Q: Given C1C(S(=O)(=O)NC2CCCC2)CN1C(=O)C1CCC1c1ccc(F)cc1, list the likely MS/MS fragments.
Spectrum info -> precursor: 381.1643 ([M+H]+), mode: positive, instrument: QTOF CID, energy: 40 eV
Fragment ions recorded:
69.0702[0.04] (C5H9+)
98.0968[0.28] (C6H12N+)
110.0603[0.13] (C6H8NO+)
112.1123[0.13] (C7H14N+)
124.1125[0.81]
126.1281[0.15]
127.0867[0.02]
128.0709[0.03]
137.0382[1.00] (C3H9N2O2S+)
138.0223[0.03]
141.1388[0.11]
149.0763[0.06] (C10H10F+)
191.0487[0.84] (C6H11N2O3S+)
205.1008[0.22] (C8H17N2O2S+)
206.0854[0.02]
259.1114[0.25]
CCS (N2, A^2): 190.8
